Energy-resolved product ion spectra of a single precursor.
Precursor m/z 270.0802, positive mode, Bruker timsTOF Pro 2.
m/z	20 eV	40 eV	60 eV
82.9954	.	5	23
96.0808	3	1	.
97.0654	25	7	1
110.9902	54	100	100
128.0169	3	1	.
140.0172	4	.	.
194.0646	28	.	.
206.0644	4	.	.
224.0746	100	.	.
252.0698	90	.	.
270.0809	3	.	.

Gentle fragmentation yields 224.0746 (C11H14NO2S+) as the main ion, while stronger fragmentation makes 110.9902 (C5H3OS+) the main ion.
How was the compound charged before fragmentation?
[M+H]+
Fragment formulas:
252.0698 C12H14NO3S+, 224.0746 C11H14NO2S+, 194.0646 C10H12NOS+, 110.9902 C5H3OS+, 97.0654 C6H9O+, 82.9954 C4H3S+
Determine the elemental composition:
C12H15NO4S
Structural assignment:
O=C(NCC1(C(=O)O)CCOCC1)c1ccsc1
Compound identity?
4-{[(thiophen-3-yl)formamido]methyl}oxane-4-carboxylic acid
